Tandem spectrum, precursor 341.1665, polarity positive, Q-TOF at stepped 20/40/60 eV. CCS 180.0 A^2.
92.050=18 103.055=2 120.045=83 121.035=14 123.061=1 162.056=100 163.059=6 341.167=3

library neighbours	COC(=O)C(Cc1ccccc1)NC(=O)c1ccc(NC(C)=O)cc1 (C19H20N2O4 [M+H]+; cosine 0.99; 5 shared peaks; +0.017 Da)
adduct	[M+H]+
neutral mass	340.1587
candidate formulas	C22H25ClO (-0.5 ppm), C20H21FN2O2 (+1.5 ppm), C12H22F2N4O5 (+10.0 ppm); 47 CHNOPSFCl formulas within 10 ppm
formula	C20H21FN2O2
smiles	c1cc(NC(C)=O)ccc1C(=O)N(CCc1cccc(F)c1)C1CC1
